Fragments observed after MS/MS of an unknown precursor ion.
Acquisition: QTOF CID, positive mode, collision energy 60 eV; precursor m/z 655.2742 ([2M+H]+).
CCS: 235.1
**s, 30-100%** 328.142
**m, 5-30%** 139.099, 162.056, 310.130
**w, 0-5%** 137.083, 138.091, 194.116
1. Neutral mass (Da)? 327.1331
2. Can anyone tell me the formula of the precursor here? C32H35N10O6+
3. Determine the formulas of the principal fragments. 328.142 C16H18N5O3+, 162.056 C9H8NO2+, 139.099 C6H11N4+
4. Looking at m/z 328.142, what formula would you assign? C16H18N5O3+
5. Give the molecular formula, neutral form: C16H17N5O3
6. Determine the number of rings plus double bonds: 11
7. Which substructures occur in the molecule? amide, benzene ring
8. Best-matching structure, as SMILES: Cc1nnc2n1CCN(C(=O)C(C)n1c(=O)oc3ccccc31)C2
